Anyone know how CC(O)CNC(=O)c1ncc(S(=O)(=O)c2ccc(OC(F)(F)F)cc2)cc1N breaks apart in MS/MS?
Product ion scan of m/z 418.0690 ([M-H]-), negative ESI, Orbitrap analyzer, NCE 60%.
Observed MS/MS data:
Peak m/z,intensity
80.0375,33
84.9902,999
92.0376,57
108.0325,162
155.9995,32
177.0165,25
224.9833,561
317.0208,34
